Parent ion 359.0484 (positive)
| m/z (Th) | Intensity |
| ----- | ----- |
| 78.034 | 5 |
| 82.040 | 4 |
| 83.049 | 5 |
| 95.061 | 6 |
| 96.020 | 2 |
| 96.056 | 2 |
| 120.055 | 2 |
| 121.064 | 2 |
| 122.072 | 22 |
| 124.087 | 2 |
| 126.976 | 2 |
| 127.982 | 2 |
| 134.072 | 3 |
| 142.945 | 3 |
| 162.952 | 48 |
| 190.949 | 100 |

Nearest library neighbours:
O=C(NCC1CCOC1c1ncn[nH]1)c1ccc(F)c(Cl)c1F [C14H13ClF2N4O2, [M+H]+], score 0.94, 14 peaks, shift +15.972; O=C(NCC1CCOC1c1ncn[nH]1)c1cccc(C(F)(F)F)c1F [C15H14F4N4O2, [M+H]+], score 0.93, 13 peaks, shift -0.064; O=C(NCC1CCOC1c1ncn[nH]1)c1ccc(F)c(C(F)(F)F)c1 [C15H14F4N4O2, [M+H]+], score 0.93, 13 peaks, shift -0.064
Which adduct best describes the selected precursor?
[M+H]+
Neutral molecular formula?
C14H13Cl2FN4O2
Top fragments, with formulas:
162.952 C6H2Cl2F+, 142.945 C6HCl2+, 134.072 C7H8N3+, 83.049 C5H7O+, 82.040 C3H4N3+, 78.034 C5H4N+
Which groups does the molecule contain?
amide, benzene ring, aryl fluoride, aryl chloride
Putative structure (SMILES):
O=C(NCC1CCOC1c1ncn[nH]1)c1cc(F)c(Cl)cc1Cl
Instrument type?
Bruker timsTOF Pro 2
Collision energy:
60 eV
Collision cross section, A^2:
178.6
